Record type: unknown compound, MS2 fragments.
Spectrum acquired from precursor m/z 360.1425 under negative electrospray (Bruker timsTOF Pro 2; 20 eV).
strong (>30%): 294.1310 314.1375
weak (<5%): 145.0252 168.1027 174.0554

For [M+HCOO]- the neutral molecule weighs 360.1425 - 44.9982 = 315.1443.
formula_candidates=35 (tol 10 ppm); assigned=C16H20F3NO2; error=-1.0 ppm; rdbe=6
Sub-formulas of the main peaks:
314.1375 C16H19F3NO2-, loss of formic acid from the adduct (CH2O2)
294.1310 C16H18F2NO2-, loss of CH3FO2
168.1027 C9H14NO2-, loss of C8H7F3O2
145.0252 C7H4F3-, loss of C10H17NO4
Portions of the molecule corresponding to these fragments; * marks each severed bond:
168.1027 *C(=O)NCC1CCCC(CO)C1
145.0252 *c1cccc(C(F)F)c1F
The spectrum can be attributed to 3-(difluoromethyl)-2-fluoro-N-{[(1S,3R)-3-(hydroxymethyl)cyclohexyl]methyl}benzamide, C16H20F3NO2, O=C(NCC1CCCC(CO)C1)c1cccc(C(F)F)c1F.
